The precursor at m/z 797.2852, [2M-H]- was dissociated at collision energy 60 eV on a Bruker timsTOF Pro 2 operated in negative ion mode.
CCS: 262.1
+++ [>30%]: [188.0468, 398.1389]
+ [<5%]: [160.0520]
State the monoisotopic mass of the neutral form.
399.1462
Anyone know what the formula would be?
C20H22ClN5O2
Determine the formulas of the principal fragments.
398.1389 C20H21ClN5O2-; 188.0468 C9H6N3O2-
Moieties:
amide; aniline nitrogen; benzene ring; pyrazole; pyrimidine; aryl chloride
Resolved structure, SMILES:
Cc1[nH]c2ccnn2c(=O)c1CC(=O)N1CCCN(c2ccccc2Cl)CC1
